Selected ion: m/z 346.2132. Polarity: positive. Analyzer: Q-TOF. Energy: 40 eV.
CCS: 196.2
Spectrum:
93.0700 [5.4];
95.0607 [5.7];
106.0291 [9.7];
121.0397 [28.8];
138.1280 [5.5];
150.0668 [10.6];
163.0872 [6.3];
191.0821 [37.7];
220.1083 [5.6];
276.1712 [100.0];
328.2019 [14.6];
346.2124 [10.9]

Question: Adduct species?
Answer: [M+H]+
Question: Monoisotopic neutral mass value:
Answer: 345.2052
Question: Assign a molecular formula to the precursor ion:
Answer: C19H28N3O3+
Question: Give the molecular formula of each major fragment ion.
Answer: 328.2019 C19H26N3O2+; 276.1712 C15H22N3O2+; 191.0821 C10H11N2O2+; 163.0872 C9H11N2O+; 150.0668 C7H8N3O+; 121.0397 C6H5N2O+; 106.0291 C6H4NO+; 95.0607 C5H7N2+
Question: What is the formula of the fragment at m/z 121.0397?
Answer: C6H5N2O+
Question: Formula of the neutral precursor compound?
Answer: C19H27N3O3
Question: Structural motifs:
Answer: amide; pyridine; piperidine
Question: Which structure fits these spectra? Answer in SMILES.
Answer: c1(C(=O)N2CCC(C3CCCO3)CC2)ccnc(NC(=O)C(C)C)c1
